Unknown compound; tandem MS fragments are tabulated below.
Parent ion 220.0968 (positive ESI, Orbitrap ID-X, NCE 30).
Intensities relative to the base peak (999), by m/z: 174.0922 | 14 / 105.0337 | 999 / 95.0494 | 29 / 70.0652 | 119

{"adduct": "[M+H]+", "formula": "C12H13NO3", "smiles": "O=C(O)C1CCCN1C(=O)c1ccccc1"}
